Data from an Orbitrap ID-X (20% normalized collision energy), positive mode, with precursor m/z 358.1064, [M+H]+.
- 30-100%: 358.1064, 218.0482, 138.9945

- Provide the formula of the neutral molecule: C17H16ClN5O2
- Structural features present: amide; benzene ring; pyrazole; pyrimidine; aryl chloride
- Identify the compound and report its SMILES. Cc1cc(NC(=O)c2ccccc2Cl)n(-c2nc(=O)c(C)c(C)[nH]2)n1
